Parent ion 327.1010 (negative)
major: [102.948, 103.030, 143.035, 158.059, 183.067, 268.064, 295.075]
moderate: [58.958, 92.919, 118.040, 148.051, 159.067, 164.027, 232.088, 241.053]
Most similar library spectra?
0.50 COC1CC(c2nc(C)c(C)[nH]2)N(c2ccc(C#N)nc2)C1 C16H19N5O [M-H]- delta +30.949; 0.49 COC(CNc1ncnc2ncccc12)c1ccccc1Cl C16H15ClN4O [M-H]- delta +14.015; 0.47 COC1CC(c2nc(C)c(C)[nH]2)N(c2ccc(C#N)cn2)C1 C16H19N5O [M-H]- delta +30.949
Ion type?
[M-H]-
Neutral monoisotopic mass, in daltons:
328.1091
Give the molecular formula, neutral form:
C17H17ClN4O
What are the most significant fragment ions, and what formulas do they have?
295.075 C16H12ClN4-; 268.064 C15H11ClN3-; 183.067 C10H7N4-; 164.027 C9H7ClN-; 159.067 C8H7N4-; 158.059 C8H6N4-; 143.035 C7H3N4-
What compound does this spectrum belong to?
N-[2-(3-Chlorophenyl)-2-methoxypropyl]pyrido[3,4-d]pyrimidin-4-amine
Tentative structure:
c12ccncc1ncnc2NCC(C)(OC)c1cccc(Cl)c1
Instrument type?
Orbitrap ID-X
Which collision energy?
NCE 60%
